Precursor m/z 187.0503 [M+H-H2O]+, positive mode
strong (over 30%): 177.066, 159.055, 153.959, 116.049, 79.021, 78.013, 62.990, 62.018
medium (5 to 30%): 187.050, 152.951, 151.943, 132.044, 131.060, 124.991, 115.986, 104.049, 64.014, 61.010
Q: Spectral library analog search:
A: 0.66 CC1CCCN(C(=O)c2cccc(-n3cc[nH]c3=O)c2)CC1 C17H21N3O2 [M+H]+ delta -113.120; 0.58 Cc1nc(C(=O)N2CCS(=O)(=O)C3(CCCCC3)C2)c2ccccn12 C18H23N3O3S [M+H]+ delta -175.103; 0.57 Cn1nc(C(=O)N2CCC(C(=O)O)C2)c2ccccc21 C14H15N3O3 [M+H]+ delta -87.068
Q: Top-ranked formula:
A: C10H8N2O3
Q: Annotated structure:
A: O=C(O)c1cccc(-n2cc[nH]c2=O)c1
Q: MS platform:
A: Orbitrap ID-X
Q: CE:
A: 30% (normalized)
